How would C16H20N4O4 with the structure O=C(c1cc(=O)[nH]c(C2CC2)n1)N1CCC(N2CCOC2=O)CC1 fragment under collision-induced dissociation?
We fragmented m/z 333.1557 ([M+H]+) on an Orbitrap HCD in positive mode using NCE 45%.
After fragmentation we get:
m/z 68.0493 | 1000 / 192.0767 | 462 / 135.0552 | 441 / 246.1237 | 416 / 181.0609 | 258 / 67.0541 | 138 / 84.0806 | 137 / 179.0816 | 130.
